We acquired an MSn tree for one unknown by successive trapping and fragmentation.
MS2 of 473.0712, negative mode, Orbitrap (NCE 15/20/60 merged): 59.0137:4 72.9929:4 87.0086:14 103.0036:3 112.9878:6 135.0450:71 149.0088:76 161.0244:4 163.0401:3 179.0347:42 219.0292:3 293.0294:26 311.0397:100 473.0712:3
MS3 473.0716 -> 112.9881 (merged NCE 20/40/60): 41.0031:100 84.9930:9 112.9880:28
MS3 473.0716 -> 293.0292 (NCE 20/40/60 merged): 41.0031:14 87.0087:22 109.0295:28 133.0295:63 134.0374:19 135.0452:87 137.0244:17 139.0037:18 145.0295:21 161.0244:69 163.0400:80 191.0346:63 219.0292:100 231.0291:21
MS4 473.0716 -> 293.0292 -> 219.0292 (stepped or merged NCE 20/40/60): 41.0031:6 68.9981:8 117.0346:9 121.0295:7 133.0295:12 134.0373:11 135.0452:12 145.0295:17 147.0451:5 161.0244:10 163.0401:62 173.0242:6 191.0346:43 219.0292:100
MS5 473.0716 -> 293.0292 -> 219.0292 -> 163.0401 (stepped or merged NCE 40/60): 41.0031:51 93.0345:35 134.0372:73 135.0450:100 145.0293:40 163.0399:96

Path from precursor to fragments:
C22H17O12- -(C18H16O8)-> C4HO4-
C22H17O12- -(C9H8O4)-> C13H9O8- -(C2H2O3)-> C11H7O5- -(C2O2)-> C9H7O3-
1. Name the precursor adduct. [M-H]-
2. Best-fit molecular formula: C22H18O12
3. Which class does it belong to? Carboxylic acids and derivatives / Tetracarboxylic acids and derivatives
4. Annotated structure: O=C(C=Cc1ccc(O)c(O)c1)OC(C(=O)O)C(OC(=O)C=Cc1ccc(O)c(O)c1)C(=O)O
5. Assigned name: Chicoric acid
